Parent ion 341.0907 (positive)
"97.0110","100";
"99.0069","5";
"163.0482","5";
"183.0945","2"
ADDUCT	[M+H]+
FORMULA	C14H17FN4OS2
FRAGMENTS	97.0110 C5H5S+
GROUPS	amide, tertiary amine, pyrrolidine, thiophene
SMILES	CN(CC1CC(F)CN1Cc1cccs1)C(=O)c1cnns1
INSTRUMENT	Bruker timsTOF Pro 2
COLLISION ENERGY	40 eV
CCS	172.5
